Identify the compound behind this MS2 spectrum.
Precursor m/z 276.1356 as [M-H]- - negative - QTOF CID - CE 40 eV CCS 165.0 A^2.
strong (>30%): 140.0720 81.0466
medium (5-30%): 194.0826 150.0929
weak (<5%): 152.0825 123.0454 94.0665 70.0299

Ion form [M-H]-; neutral M computed as 276.1356 + 1.0073 = 277.1429.
12 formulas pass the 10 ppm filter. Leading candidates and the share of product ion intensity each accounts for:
C14H19N3O3 +0.8 ppm, 100%
C9H20ClN7O +3.9 ppm, 100%
C8H20N7O2P +4.6 ppm, 100%
Rather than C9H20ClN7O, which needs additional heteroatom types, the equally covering C14H19N3O3 is selected (+0.8 ppm, RDBE 7).
Proposed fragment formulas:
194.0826 C10H12NO3-, loss of C4H6N2
150.0929 C9H12NO-, loss of C5H6N2O2
140.0720 C7H10NO2-, loss of C7H8N2O
81.0466 C4H5N2-, loss of C10H13NO3
Bond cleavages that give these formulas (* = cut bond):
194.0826 *CCC(=O)NC1CC(C(=O)O)C2CC12
150.0929 *CCC(=O)NC1CC(*)C2CC12
140.0720 *NC1CC(C(=O)O)C2CC12
81.0466 *n1cc(C)cn1
With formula C14H19N3O3, the structure that explains the spectrum is Cc1cnn(CCC(=O)NC2CC(C(=O)O)C3CC23)c1.
